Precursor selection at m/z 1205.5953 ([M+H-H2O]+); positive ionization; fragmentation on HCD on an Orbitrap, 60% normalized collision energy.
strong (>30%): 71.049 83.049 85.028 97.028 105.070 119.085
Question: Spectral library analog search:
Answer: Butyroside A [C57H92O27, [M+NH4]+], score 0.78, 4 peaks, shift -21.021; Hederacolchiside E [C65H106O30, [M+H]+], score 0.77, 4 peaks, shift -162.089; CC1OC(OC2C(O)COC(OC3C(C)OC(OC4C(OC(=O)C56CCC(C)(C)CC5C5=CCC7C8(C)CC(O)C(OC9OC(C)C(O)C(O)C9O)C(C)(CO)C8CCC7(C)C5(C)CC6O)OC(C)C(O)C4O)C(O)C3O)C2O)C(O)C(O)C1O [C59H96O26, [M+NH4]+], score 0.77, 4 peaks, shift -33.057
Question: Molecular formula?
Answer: C58H94O27
Question: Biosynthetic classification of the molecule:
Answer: Terpenoids; Triterpenoids; Oleanane triterpenoids
Question: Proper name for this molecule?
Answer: Mi-saponin A
Question: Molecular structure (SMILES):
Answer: CC1OC(OC2C(O)COC(OC3C(C)OC(OC4C(OC(=O)C56CCC(C)(C)CC5C5=CCC7C8(C)CC(O)C(OC9OC(CO)C(O)C(O)C9O)C(C)(CO)C8C(O)CC7(C)C5(C)CC6)OCC(O)C4O)C(O)C3O)C2O)C(O)C(O)C1O
Question: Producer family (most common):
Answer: Sapotaceae
